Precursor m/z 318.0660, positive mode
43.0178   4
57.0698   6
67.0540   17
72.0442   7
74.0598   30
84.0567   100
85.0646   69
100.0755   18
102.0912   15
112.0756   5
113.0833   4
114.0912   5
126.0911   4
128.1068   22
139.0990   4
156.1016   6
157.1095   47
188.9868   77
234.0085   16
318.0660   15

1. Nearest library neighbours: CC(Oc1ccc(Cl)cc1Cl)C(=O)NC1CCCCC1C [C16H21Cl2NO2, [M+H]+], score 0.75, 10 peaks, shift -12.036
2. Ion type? [M+H]+
3. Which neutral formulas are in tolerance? C14H17Cl2NO3 (+0.6 ppm), C13H9ClFN7 (-1.5 ppm), C14H4FN9 (+4.3 ppm); 35 CHNOPSFCl formulas within 5 ppm
4. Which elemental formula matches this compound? C14H17Cl2NO3
5. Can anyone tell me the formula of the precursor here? C14H18Cl2NO3+
6. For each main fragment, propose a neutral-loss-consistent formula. 188.9868 C8H7Cl2O+; 157.1095 C8H15NO2+; 85.0646 C5H9O+; 84.0567 C5H8O+; 74.0598 C3H8NO+
7. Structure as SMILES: CC(Oc1ccc(Cl)cc1Cl)C(=O)NCC1CCCO1
8. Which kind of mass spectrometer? Orbitrap ID-X
9. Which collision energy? NCE 30%
